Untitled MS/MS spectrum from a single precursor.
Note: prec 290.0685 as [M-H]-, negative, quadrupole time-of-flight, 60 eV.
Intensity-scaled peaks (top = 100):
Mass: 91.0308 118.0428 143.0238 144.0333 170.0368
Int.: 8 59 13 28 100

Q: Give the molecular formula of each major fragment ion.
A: 143.0238 C8H3N2O-, 118.0428 C6H4N3-
Q: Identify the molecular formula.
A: C15H9N5O2
Q: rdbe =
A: 14
Q: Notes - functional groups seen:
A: benzene ring; pyridine; pyrimidine
Q: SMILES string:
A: n1oc(-c2ccc3c(=O)[nH]cnc3c2)nc1-c1ccccn1
